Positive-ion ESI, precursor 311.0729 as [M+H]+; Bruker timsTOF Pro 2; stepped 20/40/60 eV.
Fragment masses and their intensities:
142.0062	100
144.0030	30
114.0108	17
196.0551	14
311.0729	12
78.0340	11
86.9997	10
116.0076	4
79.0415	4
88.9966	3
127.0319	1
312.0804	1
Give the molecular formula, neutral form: C13H15ClN4OS. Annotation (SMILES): Cn1cc(Cl)cc1C(=O)N1CCN(c2nccs2)CC1.
